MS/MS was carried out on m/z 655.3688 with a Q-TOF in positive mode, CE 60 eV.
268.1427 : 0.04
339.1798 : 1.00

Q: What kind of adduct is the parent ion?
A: [2M+Na]+
Q: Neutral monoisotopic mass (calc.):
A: 316.1899
Q: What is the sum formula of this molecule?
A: C17H24N4O2
Q: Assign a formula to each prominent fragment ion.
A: 339.1798 C17H24N4NaO2+
Q: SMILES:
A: CCc1nnc(CC2CCC(NC(=O)c3ccn(C)c3C)C2)o1
Q: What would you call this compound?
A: N-[(1S,3R)-3-[(5-ethyl-1,3,4-oxadiazol-2-yl)methyl]cyclopentyl]-1,2-dimethyl-1H-pyrrole-3-carboxamide
